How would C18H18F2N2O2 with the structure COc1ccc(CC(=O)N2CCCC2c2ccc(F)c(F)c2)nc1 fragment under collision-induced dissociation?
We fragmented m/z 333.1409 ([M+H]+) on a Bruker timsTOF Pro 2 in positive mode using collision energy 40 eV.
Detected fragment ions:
m/z	相対強度
333.142	7.4
167.068	91.9
165.052	4.8
150.056	100.0
147.061	11.1
127.037	31.1
123.068	43.0
118.029	4.9
